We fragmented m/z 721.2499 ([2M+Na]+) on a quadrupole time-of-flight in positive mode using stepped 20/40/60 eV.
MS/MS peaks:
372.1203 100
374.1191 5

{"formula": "C16H20ClN5O2"}
